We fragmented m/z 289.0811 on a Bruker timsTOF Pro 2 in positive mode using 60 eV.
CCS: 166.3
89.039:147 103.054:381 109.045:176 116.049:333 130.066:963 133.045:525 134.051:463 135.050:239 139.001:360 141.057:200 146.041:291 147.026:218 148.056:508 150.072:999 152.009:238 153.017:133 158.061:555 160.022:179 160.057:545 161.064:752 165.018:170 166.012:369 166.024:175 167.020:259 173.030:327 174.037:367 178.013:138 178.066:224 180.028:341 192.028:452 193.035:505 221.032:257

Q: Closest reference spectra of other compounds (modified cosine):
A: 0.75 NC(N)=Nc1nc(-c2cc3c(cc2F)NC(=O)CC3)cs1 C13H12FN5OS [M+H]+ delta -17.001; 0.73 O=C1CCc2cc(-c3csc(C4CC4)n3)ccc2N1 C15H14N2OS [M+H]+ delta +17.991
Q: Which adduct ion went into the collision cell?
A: [M+H]+
Q: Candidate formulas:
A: C9H21ClN2O2S2 (+1.8 ppm), C15H13FN2OS (+1.9 ppm), C7H9F5N6O (-6.9 ppm), C10H22ClO3PS (+7.8 ppm); 50 CHNOPSFCl formulas within 10 ppm
Q: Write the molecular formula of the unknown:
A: C15H13FN2OS
Q: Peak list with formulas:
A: 148.056 C9H7FN+, 133.045 C9H6F+, 130.066 C9H8N+
Q: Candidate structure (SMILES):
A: O=C1CCc2cc(-c3csc(C4CC4)n3)c(F)cc2N1
Q: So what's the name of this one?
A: 6-(2-cyclopropyl-1,3-thiazol-4-yl)-7-fluoro-1,2,3,4-tetrahydroquinolin-2-one
